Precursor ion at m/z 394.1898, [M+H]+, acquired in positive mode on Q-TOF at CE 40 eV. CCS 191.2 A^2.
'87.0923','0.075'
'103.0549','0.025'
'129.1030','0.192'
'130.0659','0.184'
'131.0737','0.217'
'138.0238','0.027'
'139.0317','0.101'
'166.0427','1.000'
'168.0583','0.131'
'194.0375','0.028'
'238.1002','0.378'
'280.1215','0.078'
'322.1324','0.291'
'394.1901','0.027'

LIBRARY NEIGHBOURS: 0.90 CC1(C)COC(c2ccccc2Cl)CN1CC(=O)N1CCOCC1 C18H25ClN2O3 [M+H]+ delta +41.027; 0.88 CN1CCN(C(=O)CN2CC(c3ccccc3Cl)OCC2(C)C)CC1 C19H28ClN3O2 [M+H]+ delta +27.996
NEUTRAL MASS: 393.1819
CANDIDATE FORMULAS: C20H28ClN3O3 (+1.5 ppm), C18H30ClF2N3S (+2.1 ppm), C26H23N3O (-4.0 ppm), C13H24F5N5O3 (+6.6 ppm); 82 CHNOPSFCl formulas within 10 ppm
FORMULA: C20H28ClN3O3
FRAGMENTS: 322.1324 C16H21ClN3O2+; 238.1002 C13H17ClNO+; 166.0427 C9H9ClN+
GROUPS: amide; tertiary amine; benzene ring; piperazine; morpholine; aryl chloride
SMILES: CC(=O)N1CCN(C(=O)CN2CC(c3ccccc3Cl)OCC2(C)C)CC1
